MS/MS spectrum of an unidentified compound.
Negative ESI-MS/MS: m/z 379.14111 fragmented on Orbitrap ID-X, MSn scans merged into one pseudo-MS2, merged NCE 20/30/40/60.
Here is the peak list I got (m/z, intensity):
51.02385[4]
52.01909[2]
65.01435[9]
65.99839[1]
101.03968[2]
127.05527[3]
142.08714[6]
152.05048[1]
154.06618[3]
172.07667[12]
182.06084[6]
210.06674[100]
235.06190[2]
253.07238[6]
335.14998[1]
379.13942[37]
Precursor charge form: [M-H]-. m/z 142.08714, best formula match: C7H12NO2-. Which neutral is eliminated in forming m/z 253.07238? C7H10O2. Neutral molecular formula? C20H20N4O4. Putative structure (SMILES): O=C(NC1CCCCC1C(=O)O)c1c[nH]n2c(=O)cc(-c3ccccc3)nc12.
